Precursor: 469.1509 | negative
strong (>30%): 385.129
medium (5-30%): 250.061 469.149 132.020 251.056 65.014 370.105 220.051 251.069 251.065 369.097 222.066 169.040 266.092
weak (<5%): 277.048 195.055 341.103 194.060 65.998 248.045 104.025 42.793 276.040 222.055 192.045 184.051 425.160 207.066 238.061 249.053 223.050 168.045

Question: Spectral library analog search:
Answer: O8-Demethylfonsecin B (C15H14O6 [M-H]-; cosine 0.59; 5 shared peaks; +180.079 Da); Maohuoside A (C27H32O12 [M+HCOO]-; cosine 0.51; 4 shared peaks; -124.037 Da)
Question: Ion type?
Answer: [M-H]-
Question: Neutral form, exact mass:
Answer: 470.1590
Question: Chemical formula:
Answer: C26H22N4O5
Question: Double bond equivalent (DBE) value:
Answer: 18
Question: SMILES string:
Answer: COc1ccc(C2CC(c3c(O)cc(C)oc3=O)=Nc3c(C(=O)Nc4ccccc4)cnn32)cc1
Question: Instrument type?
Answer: Orbitrap ID-X, MSn scans merged into one pseudo-MS2
Question: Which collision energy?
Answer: merged NCE 20/30/40/60
